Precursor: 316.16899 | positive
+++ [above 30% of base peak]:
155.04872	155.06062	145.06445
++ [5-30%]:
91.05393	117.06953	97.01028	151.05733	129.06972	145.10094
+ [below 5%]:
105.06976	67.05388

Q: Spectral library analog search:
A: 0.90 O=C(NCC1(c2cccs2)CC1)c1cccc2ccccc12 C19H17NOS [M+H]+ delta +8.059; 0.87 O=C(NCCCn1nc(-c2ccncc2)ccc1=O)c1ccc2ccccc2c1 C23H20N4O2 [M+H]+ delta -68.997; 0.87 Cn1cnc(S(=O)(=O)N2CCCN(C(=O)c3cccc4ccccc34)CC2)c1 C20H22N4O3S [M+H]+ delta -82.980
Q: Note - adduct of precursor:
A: [M+H-H2O]+
Q: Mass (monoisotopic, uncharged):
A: 333.1729
Q: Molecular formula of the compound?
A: C22H23NO2
Q: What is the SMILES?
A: CC(O)(CCc1ccccc1)CNC(=O)c1cccc2ccccc12
Q: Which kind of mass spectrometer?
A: Orbitrap ID-X
Q: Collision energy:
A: 60% (normalized)
